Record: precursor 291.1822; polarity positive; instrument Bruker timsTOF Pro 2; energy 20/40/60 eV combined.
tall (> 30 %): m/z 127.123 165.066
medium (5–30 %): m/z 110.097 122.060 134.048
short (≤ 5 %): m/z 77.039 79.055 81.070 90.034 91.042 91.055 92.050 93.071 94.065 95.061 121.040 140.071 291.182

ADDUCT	[M+H]+
NEUTRAL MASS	290.1743
PRECURSOR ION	C15H23N4O2+
FRAGMENTS	165.066 C8H9N2O2+; 134.048 C7H6N2O+; 127.123 C7H15N2+; 122.060 C7H8NO+; 110.097 C7H12N+; 92.050 C6H6N+; 91.042 C6H5N+; 81.070 C6H9+
FORMULA	C15H22N4O2
SMILES	COCc1ccnc(NC(=O)N2CC(N)C3(CCC3)C2)c1
